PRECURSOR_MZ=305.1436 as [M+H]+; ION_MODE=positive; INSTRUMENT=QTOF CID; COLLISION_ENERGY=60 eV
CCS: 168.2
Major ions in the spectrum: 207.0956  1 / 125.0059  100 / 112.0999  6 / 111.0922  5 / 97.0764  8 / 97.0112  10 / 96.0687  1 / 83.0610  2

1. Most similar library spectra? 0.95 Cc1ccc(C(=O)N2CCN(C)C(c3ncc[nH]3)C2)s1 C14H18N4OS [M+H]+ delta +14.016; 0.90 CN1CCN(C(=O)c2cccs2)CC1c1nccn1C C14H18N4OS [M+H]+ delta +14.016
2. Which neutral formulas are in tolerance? C16H26Cl2O (+0.8 ppm), C15H20N4OS (+1.8 ppm), C9H22F2N4O3S (-5.7 ppm); 31 CHNOPSFCl formulas within 10 ppm
3. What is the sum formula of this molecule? C15H20N4OS
4. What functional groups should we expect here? amide, tertiary amine, piperazine, thiophene, imidazole
5. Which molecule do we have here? 1-ethyl-2-(1H-imidazol-2-yl)-4-(5-methylthiophene-2-carbonyl)piperazine
6. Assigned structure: CCN1CCN(C(=O)c2ccc(C)s2)CC1c1ncc[nH]1
